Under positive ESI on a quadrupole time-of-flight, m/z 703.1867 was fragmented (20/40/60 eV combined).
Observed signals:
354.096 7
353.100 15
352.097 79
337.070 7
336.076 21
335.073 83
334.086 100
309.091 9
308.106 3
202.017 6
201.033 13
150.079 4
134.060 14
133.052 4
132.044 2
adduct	[2M+H]+
formula	C15H17N3O5S
fragments	202.017 C7H8NO4S+; 134.060 C8H8NO+
groups	carboxylic acid, amide, aniline nitrogen, sulfonamide, benzene ring
smiles	O=S(=O)(c1cc(C(=O)O)n(CC)c1)N(C)c1ccc(C(N)=O)cc1
name	4-[(4-carbamoylphenyl)(methyl)sulfamoyl]-1-ethyl-1H-pyrrole-2-carboxylic acid
